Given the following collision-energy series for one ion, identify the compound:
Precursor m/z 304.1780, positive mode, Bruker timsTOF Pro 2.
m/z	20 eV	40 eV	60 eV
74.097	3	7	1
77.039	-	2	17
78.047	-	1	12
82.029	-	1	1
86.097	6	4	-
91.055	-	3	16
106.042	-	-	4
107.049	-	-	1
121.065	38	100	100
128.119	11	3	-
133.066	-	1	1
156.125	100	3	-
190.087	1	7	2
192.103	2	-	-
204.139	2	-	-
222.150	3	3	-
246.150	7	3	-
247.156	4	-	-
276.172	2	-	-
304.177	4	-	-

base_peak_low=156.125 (C6H14N5+); base_peak_high=121.065 (C8H9O+)
ADDUCT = [M+H]+
FRAGMENTS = 156.125 C6H14N5+; 121.065 C8H9O+; 91.055 C7H7+; 78.047 C6H6+; 77.039 C6H5+
FORMULA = C15H21N5O2
SMILES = COc1ccc(CC(=O)N(Cc2nnn[nH]2)CC(C)C)cc1
